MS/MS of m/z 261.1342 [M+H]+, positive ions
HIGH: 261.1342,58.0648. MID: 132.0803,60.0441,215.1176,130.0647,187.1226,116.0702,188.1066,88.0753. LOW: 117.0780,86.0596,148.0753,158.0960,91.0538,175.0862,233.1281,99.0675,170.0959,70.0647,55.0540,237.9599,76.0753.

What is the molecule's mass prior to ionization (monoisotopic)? 260.1273
Q: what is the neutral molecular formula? C13H16N4O2
Major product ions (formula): 116.0702 C5H10NO2+; 88.0753 C4H10NO+; 86.0596 C4H8NO+; 60.0441 C2H6NO+; 58.0648 C3H8N+
functional_groups: amide, alcohol, benzene ring
Top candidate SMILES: C(C)(O)CNC(=O)Cn1cc(-c2ccccc2)nn1
Instrument: Orbitrap ID-X
CE: NCE 15%
